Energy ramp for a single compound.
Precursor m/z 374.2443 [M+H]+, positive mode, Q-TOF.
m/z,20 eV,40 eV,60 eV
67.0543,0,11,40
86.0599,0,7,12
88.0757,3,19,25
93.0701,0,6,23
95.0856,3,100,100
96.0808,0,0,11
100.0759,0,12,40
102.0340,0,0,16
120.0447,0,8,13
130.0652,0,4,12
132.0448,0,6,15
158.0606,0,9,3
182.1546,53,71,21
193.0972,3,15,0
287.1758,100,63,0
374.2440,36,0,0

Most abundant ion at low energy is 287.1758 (C17H23N2O2+); at high energy it is 95.0856 (C7H11+).
{"fragments": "287.1758 C17H23N2O2+; 193.0972 C10H13N2O2+; 182.1546 C11H20NO+; 132.0448 C8H6NO+; 130.0652 C9H8N+; 120.0447 C7H6NO+; 102.0340 C7H4N+; 100.0759 C5H10NO+", "formula": "C21H31N3O3", "smiles": "N#Cc1ccc(OCC(O)CNCC2(N3CCOCC3)CCCCC2)cc1", "name": "4-[2-hydroxy-3-({[1-(morpholin-4-yl)cyclohexyl]methyl}amino)propoxy]benzonitrile"}
